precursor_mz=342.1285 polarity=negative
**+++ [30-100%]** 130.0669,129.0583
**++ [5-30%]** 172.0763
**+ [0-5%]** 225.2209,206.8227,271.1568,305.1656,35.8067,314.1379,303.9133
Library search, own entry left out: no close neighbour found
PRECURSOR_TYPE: [M-H]-
If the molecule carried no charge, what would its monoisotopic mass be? 343.1354
Formulas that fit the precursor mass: C18H21N3O2S (+1.0 ppm), C20H19F2NO2 (-7.6 ppm), C10H22FN5O5S (+9.4 ppm); 59 CHNOPSFCl formulas within 10 ppm
Best-fit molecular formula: C18H21N3O2S
Which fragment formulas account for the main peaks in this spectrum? 172.0763 C11H10NO-; 130.0669 C9H8N-; 129.0583 C9H7N-
Which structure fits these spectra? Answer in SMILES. Cc1ccc2cc(C(=O)N3CSCC3C(=O)N3CCCC3)[nH]c2c1
Instrument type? Bruker timsTOF Pro 2
Which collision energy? 60 eV
Collision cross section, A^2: 190.3
